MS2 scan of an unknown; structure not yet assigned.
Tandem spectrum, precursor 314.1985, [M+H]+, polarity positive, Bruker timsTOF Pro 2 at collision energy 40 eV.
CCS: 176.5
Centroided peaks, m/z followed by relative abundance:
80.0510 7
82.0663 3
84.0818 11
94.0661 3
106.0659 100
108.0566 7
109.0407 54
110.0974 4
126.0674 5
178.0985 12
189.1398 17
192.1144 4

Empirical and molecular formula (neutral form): C17H23N5O. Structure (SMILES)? c1cnccc1C(C)N1CCC(NC(=O)c2cn(C)cn2)CC1.
